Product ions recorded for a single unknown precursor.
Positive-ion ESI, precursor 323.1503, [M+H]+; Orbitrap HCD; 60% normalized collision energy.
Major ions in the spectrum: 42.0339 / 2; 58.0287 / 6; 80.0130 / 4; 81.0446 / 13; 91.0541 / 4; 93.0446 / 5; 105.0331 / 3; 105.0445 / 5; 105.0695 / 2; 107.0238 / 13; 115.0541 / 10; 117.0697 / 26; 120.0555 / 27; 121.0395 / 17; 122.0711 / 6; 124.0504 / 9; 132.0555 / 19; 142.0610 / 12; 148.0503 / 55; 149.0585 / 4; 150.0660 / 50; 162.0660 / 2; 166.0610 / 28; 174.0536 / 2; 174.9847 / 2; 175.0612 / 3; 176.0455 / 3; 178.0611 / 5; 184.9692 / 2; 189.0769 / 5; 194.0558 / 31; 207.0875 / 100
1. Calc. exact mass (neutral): 322.1430
2. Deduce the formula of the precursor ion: C18H19N4O2+
3. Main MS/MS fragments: 207.0875 C9H11N4O2+, 150.0660 C7H8N3O+, 148.0503 C7H6N3O+, 120.0555 C6H6N3+, 117.0697 C9H9+
4. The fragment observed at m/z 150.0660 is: C7H8N3O+
5. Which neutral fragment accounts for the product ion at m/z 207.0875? C9H8
6. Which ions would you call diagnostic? 91.0541 = benzyl/tropylium
7. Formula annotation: C18H18N4O2
8. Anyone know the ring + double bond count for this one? 12
9. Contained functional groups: amide; benzene ring; pyridine; imidazole
10. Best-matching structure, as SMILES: C1(N(C)C(=O)c2cc(=O)[nH]c3ncn(C)c23)Cc2ccccc2C1
